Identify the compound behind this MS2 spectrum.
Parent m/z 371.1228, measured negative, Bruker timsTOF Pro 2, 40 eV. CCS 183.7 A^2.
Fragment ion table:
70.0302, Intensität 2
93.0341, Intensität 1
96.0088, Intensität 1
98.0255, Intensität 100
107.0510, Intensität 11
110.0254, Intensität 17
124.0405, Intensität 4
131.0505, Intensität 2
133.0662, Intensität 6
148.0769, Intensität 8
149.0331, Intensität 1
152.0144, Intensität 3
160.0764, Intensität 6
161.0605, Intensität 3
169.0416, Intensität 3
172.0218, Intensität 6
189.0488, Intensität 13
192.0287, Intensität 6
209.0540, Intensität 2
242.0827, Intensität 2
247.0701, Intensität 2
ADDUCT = [M-H]-
PRECURSOR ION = C17H18F3N2O4-
FORMULA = C17H19F3N2O4
SMILES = c1ccc2c(c1)OCC(CO)(NC(=O)C1CC(=O)N(CC(F)(F)F)C1)C2
